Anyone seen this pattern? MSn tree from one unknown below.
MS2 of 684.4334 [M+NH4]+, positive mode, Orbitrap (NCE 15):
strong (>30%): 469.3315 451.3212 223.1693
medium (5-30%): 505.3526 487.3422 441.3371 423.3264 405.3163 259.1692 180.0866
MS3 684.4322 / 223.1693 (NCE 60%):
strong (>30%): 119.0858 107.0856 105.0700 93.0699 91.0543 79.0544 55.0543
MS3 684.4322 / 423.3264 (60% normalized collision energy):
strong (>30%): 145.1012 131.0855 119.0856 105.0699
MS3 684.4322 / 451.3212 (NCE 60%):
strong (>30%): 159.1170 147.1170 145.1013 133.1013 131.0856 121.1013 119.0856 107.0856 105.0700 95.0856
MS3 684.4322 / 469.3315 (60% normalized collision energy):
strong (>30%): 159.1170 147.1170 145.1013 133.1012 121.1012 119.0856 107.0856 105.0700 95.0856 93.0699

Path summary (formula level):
C36H62NO11+, minus C22H39NO9 gives C14H23O2+
C36H62NO11+, minus C7H19NO9 gives C29H43O2+
C36H62NO11+, minus C6H19NO8 gives C30H43O3+
C36H62NO11+, minus C6H17NO7 gives C30H45O4+
formula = C36H58O11
smiles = CC1(C)CCC2(C(=O)OC3OC(CO)C(O)C(O)C3O)CCC3(C)C(=CCC4C5(C)CC(O)C(O)C(C)(C)C5C(O)CC43C)C2C1O
